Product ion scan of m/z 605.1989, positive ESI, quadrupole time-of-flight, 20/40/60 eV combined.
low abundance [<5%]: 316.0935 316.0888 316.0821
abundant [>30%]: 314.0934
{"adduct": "[2M+Na]+", "formula": "C14H17N3O2S", "fragments": "314.0934 C14H17N3NaO2S+", "rdbe": "8"}
